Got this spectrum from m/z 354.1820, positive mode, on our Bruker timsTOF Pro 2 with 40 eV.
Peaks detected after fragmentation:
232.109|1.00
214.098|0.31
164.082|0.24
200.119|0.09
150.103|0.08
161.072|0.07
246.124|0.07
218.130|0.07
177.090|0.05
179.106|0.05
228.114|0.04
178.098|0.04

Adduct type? [M+H]+. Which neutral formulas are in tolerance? C20H23N3O3 (+2.2 ppm), C11H28N7O2PS (-4.4 ppm), C15H24ClN7O (+4.6 ppm), C25H23NO (-9.2 ppm); 46 CHNOPSFCl formulas within 10 ppm. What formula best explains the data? C20H23N3O3. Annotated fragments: 246.124 C13H16N3O2+; 232.109 C12H14N3O2+; 218.130 C12H16N3O+; 214.098 C12H12N3O+; 200.119 C12H14N3+; 164.082 C8H10N3O+; 161.072 C9H9N2O+; 150.103 C8H12N3+. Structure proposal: CCC(Oc1ccccc1C)C(=O)Nc1ccc(NC(=O)C2CC2)nc1.
